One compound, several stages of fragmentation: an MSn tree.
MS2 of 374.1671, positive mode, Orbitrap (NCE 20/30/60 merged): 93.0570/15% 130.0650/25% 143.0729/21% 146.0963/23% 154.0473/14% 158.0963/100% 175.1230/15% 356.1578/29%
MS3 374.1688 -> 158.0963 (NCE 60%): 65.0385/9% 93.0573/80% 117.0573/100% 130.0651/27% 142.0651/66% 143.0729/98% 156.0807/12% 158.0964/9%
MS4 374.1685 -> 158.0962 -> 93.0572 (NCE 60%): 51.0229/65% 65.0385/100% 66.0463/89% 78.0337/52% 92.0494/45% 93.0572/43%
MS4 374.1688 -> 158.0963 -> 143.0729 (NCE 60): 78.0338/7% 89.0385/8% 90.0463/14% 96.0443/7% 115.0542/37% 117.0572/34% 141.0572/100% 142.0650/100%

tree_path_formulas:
C17H23F3N3O3+ -(C6H11F3N2O3)-> C11H12N+ -(C5H5)-> C6H7N+
C17H23F3N3O3+ -(C6H11F3N2O3)-> C11H12N+ -(CH3)-> C10H9N+
Adduct: [M+H]+
Formula: C17H22F3N3O3
Smiles: CC(C)(NC(=O)C(F)(F)F)C(=O)N1CCC(O)(Cc2ccccn2)CC1
